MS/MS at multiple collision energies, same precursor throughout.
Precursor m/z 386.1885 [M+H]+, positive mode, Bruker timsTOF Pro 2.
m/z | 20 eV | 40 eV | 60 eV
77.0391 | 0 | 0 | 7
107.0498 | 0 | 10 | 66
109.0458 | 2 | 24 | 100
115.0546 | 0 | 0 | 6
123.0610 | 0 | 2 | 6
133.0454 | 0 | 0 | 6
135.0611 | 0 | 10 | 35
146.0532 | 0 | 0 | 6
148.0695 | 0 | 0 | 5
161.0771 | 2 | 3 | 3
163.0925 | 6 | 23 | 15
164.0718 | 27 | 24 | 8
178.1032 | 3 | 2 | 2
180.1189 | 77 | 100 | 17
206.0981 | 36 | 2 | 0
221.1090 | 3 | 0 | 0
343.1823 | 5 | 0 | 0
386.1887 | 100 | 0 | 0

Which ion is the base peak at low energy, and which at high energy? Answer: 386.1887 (C21H25FN3O3+) and 109.0458 (C7H6F+), respectively.
Question: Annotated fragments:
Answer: 206.0981 C12H13FNO+, 180.1189 C11H15FN+, 163.0925 C11H12F+, 135.0611 C9H8F+, 109.0458 C7H6F+
Question: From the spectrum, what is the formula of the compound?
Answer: C21H24FN3O3
Question: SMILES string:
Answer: c1ccc(OCC(N)=O)cc1CNC(=O)N1CCC(Cc2ccc(F)cc2)C1
Question: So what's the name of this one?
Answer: N-{[3-(carbamoylmethoxy)phenyl]methyl}-3-[(4-fluorophenyl)methyl]pyrrolidine-1-carboxamide
